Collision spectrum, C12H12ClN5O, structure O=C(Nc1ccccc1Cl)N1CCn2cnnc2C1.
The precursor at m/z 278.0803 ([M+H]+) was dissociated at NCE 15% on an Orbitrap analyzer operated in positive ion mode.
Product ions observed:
MZ, I(rel)
278.0804, 100
169.0717, 4
125.0818, 9
